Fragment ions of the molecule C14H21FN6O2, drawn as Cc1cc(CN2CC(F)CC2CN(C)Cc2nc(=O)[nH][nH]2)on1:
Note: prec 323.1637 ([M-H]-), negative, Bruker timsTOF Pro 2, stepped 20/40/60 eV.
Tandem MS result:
minor, up to 5% at m/z 96.0195 [C3H2N3O-],163.0620 [C7H7N4O-].
moderate, 5 to 30% at m/z 208.1199 [C9H14N5O-],262.1318 [C12H16N5O2-],303.1585 [C14H19N6O2-].
major, over 30% at m/z 97.0283,127.0627 [C4H7N4O-],228.1265 [C9H15FN5O-],323.1644 [C14H20FN6O2-].
Collision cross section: 172.4
